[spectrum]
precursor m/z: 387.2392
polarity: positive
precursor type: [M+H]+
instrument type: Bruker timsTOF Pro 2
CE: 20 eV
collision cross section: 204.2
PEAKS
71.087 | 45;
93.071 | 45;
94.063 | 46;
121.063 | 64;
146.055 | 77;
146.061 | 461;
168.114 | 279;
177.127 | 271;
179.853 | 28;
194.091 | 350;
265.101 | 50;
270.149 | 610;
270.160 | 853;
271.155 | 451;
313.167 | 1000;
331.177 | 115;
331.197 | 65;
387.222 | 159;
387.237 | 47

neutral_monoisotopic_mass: 386.2318. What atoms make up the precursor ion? C21H31N4O3+. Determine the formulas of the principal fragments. 313.167 C17H21N4O2+; 270.149 C17H20NO2+; 146.061 C9H8NO+. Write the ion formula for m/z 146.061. C9H8NO+. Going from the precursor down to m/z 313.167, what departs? C4H10O. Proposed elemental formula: C21H30N4O3. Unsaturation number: 9. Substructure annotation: urea, benzene ring, piperidine. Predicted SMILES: Cc1noc(C2CCN(C(=O)NCc3cccc(COC(C)(C)C)c3)CC2)n1. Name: N-({3-[(tert-butoxy)methyl]phenyl}methyl)-4-(3-methyl-1,2,4-oxadiazol-5-yl)piperidine-1-carboxamide.
